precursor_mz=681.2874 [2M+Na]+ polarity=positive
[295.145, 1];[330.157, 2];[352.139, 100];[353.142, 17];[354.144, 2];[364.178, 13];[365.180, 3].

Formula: C16H19N5O3
Fragments: 352.139 C16H19N5NaO3+
Instrument: Bruker timsTOF Pro 2
Collision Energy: stepped 20/40/60 eV
Ccs: 260.1
